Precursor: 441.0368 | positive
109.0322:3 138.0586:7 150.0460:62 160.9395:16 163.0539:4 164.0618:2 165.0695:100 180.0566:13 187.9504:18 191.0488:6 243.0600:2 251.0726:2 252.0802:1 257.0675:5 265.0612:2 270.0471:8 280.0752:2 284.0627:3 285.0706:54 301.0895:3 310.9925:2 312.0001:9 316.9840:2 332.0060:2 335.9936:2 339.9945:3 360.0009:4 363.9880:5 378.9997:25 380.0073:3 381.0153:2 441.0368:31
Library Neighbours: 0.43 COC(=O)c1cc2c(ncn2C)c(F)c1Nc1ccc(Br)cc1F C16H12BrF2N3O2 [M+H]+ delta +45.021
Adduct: [M+H]+
Neutral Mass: 440.0296
Formula: C17H15BrF2N4O3
Precursor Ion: C17H16BrF2N4O3+
Name: Binimetinib
Smiles: Cn1cnc2c(F)c(Nc3ccc(Br)cc3F)c(C(=O)NOCCO)cc21
Instrument: Orbitrap ID-X
Collision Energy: NCE 20/30/60 merged
